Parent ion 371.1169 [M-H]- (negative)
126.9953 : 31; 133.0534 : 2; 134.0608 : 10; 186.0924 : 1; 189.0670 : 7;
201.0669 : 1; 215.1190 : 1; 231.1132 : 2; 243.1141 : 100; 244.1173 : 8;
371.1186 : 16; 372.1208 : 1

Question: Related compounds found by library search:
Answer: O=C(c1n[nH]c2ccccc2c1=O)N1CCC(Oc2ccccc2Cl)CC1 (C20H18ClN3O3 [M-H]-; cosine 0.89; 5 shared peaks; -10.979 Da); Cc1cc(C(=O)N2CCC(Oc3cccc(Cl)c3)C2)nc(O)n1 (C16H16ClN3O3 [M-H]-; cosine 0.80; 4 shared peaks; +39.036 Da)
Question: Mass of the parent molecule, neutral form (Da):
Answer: 372.1241
Question: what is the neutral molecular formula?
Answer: C20H21ClN2O3
Question: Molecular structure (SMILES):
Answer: O=C(c1cc(C2CC2)[nH]c(=O)c1)N1CCC(Oc2ccccc2Cl)CC1
Question: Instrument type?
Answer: Bruker timsTOF Pro 2
Question: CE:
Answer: 40 eV
Question: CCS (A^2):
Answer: 203.1
